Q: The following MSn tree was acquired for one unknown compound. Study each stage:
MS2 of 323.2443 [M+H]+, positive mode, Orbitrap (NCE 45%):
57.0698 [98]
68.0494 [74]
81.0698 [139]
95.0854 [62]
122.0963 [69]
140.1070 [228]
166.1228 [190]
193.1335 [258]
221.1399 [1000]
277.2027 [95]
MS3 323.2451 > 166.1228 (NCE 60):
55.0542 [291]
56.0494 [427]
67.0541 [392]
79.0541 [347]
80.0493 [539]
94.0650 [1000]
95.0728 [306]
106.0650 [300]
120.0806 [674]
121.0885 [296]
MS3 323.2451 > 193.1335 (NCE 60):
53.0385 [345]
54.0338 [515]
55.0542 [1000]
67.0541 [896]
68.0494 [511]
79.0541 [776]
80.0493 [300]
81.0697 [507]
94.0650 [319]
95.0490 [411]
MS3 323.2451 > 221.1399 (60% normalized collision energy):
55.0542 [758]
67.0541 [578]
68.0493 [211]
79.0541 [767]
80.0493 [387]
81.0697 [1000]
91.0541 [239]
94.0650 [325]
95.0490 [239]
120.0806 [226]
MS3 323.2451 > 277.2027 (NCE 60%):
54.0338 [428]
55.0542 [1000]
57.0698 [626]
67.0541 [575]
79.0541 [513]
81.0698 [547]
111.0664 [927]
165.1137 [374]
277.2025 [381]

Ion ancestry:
C17H31N4O2+ -(C6H14O)-> C11H17N4O+
C17H31N4O2+ -(C2H6O)-> C15H25N4O+
Q: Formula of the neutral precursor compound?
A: C17H30N4O2
Q: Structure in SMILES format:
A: CCOCc1nnc(N2CCC(C3CCOC3)C2)n1CC(C)C
